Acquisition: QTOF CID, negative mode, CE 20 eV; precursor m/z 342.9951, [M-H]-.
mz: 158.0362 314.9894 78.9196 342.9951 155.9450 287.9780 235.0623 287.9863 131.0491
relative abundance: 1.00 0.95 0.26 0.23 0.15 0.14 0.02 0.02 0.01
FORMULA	C13H9BrN6O
FRAGMENTS	155.9450 C5H3BrN-, 78.9196 Br-
DIAGNOSTIC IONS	78.9196 = bromide
GROUPS	amide, benzene ring, pyridine, aryl bromide
SMILES	O=C(Nc1ccc(-n2cnnn2)cc1)c1cncc(Br)c1
NAME	5-bromo-N-[4-(1H-1,2,3,4-tetrazol-1-yl)phenyl]pyridine-3-carboxamide
